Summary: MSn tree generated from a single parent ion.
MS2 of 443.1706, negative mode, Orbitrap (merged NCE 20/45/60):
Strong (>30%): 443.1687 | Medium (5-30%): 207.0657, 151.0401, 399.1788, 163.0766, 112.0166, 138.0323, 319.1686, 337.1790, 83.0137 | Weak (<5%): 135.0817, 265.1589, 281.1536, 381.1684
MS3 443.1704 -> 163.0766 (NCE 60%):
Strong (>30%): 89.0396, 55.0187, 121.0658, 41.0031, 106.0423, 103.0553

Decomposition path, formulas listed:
C24H27O8- -(C14H16O6)-> C10H11O2-
Question: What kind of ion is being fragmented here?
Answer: [M-H]-
Question: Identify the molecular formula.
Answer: C24H28O8
Question: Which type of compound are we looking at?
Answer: Furopyrans
Question: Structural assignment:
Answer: CC1OC2OC(=O)C3(C)CC4=C(CO)C5=C(CC(=O)C4(C)C(C1=O)C23)C(C)(C)OC(=O)C5
Question: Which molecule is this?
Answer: Purpurogenolide E
